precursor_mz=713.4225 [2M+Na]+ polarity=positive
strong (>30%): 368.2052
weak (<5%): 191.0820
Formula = C18H27N5O2
Rdbe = 8
Smiles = N1(CCCNC(=O)Nc2ccc(N3CCCCC3)nc2)CCCC1=O
Name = 3-[3-(2-oxopyrrolidin-1-yl)propyl]-1-[6-(piperidin-1-yl)pyridin-3-yl]urea
Instrument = Bruker timsTOF Pro 2
Collision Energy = 20/40/60 eV combined
Ccs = 276.4
